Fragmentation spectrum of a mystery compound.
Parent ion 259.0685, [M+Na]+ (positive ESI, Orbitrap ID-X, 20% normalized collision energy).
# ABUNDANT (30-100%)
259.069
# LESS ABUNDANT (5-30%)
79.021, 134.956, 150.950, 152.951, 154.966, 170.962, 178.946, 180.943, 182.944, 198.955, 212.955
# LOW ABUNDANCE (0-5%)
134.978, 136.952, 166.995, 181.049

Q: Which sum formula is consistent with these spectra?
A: C11H12N2O4
Q: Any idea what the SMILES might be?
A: C1CN(c2cc(C(=O)O)ccc2OC)C(=O)N1
Q: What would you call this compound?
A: 4-methoxy-3-(2-oxoimidazolidin-1-yl)benzoic acid
